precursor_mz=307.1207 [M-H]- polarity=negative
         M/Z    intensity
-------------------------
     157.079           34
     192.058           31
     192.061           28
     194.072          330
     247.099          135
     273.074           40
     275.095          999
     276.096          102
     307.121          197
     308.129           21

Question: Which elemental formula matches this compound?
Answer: C17H16N4O2
Question: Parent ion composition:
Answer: C17H15N4O2-
Question: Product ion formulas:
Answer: 275.095 C16H11N4O-; 247.099 C15H11N4-; 157.079 C10H9N2-
Question: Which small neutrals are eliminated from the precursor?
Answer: CH4O (methanol) to 275.095
Question: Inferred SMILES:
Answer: n1ccc(NC(=O)c2cn(C)nc2-c2ccccc2OC)cc1
Question: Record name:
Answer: 3-(2-methoxyphenyl)-1-methyl-N-(pyridin-4-yl)-1H-pyrazole-4-carboxamide
Question: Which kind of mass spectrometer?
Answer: Bruker timsTOF Pro 2
Question: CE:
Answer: 20 eV
Question: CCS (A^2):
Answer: 177.0
